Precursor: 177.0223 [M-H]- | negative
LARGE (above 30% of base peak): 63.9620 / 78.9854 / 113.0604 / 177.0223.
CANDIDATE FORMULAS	C9H7ClN2 (-1.1 ppm), C6H10O4S (-2.3 ppm), C7H3FN4O (+2.7 ppm), C4H4F2N4O2 (-3.7 ppm)
FORMULA	C6H10O4S
FRAGMENTS	113.0604 C6H9O2-; 78.9854 CH3O2S-; 63.9620 O2S-
SMILES	O=C(O)C1CCS(=O)(=O)CC1
INSTRUMENT	Orbitrap ID-X
COLLISION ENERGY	stepped or merged NCE 20/30/60
